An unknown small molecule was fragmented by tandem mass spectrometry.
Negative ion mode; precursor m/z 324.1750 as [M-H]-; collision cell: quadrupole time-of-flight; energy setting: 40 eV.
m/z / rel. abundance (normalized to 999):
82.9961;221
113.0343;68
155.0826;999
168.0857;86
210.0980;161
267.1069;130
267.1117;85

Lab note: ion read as [M-H]-, so M = 324.1750 + 1.0073 = 325.1823 Da.
Elemental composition C16H27N3O2S (-0.4 ppm, RDBE 5), picked from 27 formulas within 10 ppm.
Fragment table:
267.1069 C12H17N3O2S-, loss of C4H9
210.0980 C11H16NOS-, loss of C5H10N2O
168.0857 C9H14NS-, loss of C7H12N2O2
155.0826 C7H11N2O2-, loss of C9H15NS
113.0343 C4H5N2O2-, loss of C12H21NS
82.9961 C4H3S-, loss of C12H23N3O2
Bond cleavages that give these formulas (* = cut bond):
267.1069 *C(NC(=O)CN(CC(N)=O)C(C)C)c1cccs1
210.0980 *CC(=O)NC(c1cccs1)C(C)(C)C
168.0857 *NC(c1cccs1)C(C)(C)C
155.0826 *C(=O)CN(CC(N)=O)C(C)C
It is 2-[(carbamoylmethyl)(propan-2-yl)amino]-N-[2,2-dimethyl-1-(thiophen-2-yl)propyl]acetamide, C16H27N3O2S; SMILES string CC(C)N(CC(N)=O)CC(=O)NC(c1cccs1)C(C)(C)C.
